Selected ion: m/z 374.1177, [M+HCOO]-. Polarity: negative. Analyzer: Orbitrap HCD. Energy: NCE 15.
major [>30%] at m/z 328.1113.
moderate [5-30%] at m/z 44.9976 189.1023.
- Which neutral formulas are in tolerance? C17H19N3O2S (-0.9 ppm), C14H17F2N3O4 (+2.4 ppm), C10H16FN9OS (+3.8 ppm), C9H18ClF2N7O2 (+5.0 ppm); 26 CHNOPSFCl formulas within 5 ppm
- Which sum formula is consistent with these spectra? C17H19N3O2S
- SMILES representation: CC(=O)N1CCc2ccc(NC(=O)NCc3cccs3)cc2C1
